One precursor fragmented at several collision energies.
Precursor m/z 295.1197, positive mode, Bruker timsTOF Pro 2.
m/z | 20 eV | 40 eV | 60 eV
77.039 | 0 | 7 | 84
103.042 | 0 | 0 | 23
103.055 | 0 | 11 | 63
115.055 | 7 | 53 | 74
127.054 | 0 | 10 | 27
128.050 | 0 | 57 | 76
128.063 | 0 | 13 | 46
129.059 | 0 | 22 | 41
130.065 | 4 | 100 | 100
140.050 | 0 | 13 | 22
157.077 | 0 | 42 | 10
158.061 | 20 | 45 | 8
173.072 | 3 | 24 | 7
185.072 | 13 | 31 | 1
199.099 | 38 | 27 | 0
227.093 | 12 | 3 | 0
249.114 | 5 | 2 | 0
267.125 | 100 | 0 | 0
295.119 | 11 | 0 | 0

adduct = [M+H]+
formula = C16H14N4O2
smiles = c1ccc(-c2ccc(=O)n(Cc3noc(C4CC4)n3)n2)cc1
